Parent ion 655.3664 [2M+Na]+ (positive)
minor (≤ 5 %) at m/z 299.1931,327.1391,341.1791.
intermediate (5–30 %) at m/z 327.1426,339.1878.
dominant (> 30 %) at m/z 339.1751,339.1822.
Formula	C17H24N4O2
Instrument	Bruker timsTOF Pro 2
Collision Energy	40 eV
Ccs	252.8
